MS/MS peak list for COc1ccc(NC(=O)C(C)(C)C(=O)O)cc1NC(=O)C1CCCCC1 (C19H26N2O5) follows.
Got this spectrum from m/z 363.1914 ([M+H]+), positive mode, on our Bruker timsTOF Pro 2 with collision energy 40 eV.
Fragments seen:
m/z=249.1589, abundance=7, ann=C14H21N2O2+ | m/z=247.1446, abundance=9, ann=C14H19N2O2+ | m/z=235.1079, abundance=30, ann=C12H15N2O3+ | m/z=220.0843, abundance=8, ann=C11H12N2O3+ | m/z=209.1288, abundance=11, ann=C11H17N2O2+ | m/z=207.1142, abundance=7, ann=C11H15N2O2+ | m/z=193.0968, abundance=9, ann=C10H13N2O2+ | m/z=192.0896, abundance=10, ann=C10H12N2O2+ | m/z=139.0871, abundance=50, ann=C7H11N2O+ | m/z=137.0709, abundance=9, ann=C7H9N2O+ | m/z=124.0640, abundance=11 | m/z=83.0856, abundance=100, ann=C6H11+
CCS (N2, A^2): 195.4
